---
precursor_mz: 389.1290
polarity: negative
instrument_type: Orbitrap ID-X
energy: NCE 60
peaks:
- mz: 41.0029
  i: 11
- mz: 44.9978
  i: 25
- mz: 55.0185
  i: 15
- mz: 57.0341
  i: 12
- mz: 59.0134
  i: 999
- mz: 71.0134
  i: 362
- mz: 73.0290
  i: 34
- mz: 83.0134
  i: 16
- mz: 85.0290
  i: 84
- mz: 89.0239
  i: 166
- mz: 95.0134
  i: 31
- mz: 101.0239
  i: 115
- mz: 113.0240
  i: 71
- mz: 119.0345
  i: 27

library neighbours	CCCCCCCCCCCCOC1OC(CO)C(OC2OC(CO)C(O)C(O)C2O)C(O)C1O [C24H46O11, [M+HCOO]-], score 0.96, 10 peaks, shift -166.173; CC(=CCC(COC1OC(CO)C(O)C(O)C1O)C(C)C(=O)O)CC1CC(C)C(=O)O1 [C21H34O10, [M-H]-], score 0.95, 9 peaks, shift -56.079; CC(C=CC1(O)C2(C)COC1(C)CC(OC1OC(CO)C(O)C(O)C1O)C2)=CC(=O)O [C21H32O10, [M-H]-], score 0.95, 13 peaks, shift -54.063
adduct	[M+HCOO]-
formula	C12H24O11
precursor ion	C13H25O13-
fragments	89.0239 C3H5O3-, 71.0134 C3H3O2-, 59.0134 C2H3O2-
diagnostic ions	113.0240 = hexuronic-acid or hexose ring fragment, 59.0134 = acetate or sugar cross-ring ion
rdbe	1
class	Fatty Acyls / Fatty acyl glycosides
np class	Carbohydrates; Saccharides
groups	alcohol, glycoside
smiles	C(O)(C(O)CO)C(OC1OC(CO)C(O)C(O)C1O)C(O)CO
reported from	Helianthus annuus
